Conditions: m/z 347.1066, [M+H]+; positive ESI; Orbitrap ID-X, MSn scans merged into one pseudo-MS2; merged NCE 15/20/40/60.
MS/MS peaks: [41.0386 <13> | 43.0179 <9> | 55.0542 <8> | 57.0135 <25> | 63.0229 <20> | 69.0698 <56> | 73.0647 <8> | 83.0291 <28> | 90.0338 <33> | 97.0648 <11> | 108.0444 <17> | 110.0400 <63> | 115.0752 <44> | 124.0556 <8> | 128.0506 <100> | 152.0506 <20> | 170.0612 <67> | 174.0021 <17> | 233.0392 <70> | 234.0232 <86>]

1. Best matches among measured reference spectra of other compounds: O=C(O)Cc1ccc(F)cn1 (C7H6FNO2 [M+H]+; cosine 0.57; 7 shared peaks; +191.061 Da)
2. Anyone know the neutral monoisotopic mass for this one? 346.0999
3. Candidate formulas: C14H19FN2O5S (-1.6 ppm), C9H18Cl2F2N8 (-1.8 ppm), C15H20F2N2OS2 (+2.3 ppm), C13H22F3O3PS (+4.0 ppm); 47 CHNOPSFCl formulas within 5 ppm
4. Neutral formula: C14H19FN2O5S
5. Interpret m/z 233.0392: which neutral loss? C6H10O2
